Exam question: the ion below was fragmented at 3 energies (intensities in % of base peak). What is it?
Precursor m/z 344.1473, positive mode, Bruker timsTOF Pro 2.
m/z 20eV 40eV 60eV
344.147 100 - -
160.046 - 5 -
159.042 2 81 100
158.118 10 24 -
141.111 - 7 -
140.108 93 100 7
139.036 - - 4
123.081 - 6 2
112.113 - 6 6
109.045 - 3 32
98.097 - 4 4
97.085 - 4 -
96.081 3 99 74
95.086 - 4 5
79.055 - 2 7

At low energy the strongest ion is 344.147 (C17H21F3NO3+), but at high energy 159.042 (C8H6F3+) outgrows it.
Ion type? [M+H]+
Annotate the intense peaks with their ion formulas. 159.042 C8H6F3+; 158.118 C8H16NO2+; 140.108 C8H14NO+; 109.045 C7H6F+; 96.081 C6H10N+
What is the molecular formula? C17H20F3NO3
Can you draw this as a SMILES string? O=C(O)CC1CCCN(C(=O)Cc2ccc(C(F)(F)F)cc2)CC1
